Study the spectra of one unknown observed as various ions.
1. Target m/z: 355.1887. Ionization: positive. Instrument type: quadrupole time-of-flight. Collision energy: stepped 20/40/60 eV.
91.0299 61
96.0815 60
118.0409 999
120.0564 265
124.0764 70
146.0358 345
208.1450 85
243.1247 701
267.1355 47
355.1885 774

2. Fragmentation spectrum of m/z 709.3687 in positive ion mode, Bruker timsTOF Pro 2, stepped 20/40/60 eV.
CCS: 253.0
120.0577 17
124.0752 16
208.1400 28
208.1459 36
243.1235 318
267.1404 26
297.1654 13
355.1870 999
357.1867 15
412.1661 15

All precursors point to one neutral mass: 354.1814 from 355.1887 as [M+H]+; 354.1807 from 709.3687 as [2M+H]+.
1. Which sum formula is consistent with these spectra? C18H22N6O2
2. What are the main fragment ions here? from the [M+H]+ precursor, 243.1247 C13H15N4O+; 208.1450 C11H18N3O+; 146.0358 C7H4N3O+; 120.0564 C6H6N3+; 118.0409 C6H4N3+
3. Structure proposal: CC(C)c1nc(C2CCCCCN2C(=O)c2nccn3ccnc23)no1
